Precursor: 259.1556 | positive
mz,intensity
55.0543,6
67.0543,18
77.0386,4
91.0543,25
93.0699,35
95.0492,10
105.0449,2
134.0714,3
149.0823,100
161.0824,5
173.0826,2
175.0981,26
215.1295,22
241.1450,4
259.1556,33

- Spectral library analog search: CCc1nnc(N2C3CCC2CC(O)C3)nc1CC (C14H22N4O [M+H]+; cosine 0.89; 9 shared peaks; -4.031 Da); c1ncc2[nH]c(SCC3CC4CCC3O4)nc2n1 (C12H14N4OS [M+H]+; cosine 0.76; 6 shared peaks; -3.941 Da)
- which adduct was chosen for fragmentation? [M+H]+
- Top-ranked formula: C14H18N4O
- Fragment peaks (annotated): 215.1295 C12H15N4+; 175.0981 C9H11N4+; 149.0823 C7H9N4+; 93.0699 C7H9+; 91.0543 C7H7+
- Structure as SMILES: Cc1nnc(N2C3CCC2CC(O)C3)c(C#N)c1C
- Identified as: 3-{3-hydroxy-8-azabicyclo[3.2.1]octan-8-yl}-5,6-dimethylpyridazine-4-carbonitrile
- MS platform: Orbitrap ID-X
- Which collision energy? NCE 45%
